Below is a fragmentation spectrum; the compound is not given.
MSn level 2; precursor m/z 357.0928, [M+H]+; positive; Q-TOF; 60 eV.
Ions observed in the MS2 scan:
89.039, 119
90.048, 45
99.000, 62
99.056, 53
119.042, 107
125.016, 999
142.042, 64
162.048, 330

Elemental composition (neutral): C15H15ClF2N4O2. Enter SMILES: c12nn(CC(F)F)c(=O)n1CCN(C(=O)Cc1cccc(Cl)c1)C2.
